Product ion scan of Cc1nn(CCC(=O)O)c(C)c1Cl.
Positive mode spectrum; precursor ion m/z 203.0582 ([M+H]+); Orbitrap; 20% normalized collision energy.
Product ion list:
strong (>30%): 131.0370 [C5H8ClN2+] 185.0476 [C8H10ClN2O+] 203.0582 [C8H12ClN2O2+]
medium (5-30%): 55.0178 [C3H3O+] 73.0283 [C3H5O2+]
weak (<5%): 143.0371 [C6H8ClN2+]
